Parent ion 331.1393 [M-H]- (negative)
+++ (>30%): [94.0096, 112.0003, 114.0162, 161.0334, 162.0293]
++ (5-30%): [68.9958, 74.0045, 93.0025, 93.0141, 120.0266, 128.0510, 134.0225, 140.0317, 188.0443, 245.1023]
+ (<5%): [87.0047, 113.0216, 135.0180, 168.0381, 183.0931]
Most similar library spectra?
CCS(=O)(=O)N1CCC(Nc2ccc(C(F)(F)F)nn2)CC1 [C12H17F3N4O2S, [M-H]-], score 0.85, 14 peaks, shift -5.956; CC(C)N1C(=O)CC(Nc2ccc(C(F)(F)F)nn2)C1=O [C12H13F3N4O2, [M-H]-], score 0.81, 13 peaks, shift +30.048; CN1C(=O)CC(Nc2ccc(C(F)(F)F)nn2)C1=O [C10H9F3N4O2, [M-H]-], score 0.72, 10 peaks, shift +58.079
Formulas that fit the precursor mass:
C13H26F2O5S (-1.0 ppm), C14H19F3N4O2 (+1.7 ppm), C20H17FN4 (+8.6 ppm), C12H18F6N4 (+9.1 ppm); 52 CHNOPSFCl formulas within 10 ppm
Neutral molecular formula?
C14H19F3N4O2
Elemental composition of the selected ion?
C14H18F3N4O2-
Structure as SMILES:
COCCC(=O)N1CCC(Nc2ccc(C(F)(F)F)nn2)CC1
Which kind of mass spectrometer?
Bruker timsTOF Pro 2
Collision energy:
60 eV
Collision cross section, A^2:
190.0
